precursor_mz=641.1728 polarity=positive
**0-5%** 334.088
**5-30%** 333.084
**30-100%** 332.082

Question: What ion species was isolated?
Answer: [2M+Na]+
Question: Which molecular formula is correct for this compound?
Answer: C17H12FN3O2
Question: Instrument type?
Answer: Bruker timsTOF Pro 2
Question: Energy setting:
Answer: 20/40/60 eV combined
Question: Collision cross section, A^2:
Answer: 229.6
